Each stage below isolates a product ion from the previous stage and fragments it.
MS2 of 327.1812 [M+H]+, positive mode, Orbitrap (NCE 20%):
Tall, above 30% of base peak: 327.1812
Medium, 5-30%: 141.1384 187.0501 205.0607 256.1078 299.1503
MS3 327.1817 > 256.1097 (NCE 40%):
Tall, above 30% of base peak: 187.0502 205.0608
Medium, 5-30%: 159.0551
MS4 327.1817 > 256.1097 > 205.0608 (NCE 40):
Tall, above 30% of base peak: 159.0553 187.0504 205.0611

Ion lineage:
C18H23N4O2+ -(C4H9N)-> C14H14N3O2+
Candidate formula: C18H22N4O2
Best-matching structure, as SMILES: Cc1ccc2c(=O)c(C(=O)N3CCC(N4CCCC4)C3)c[nH]c2n1
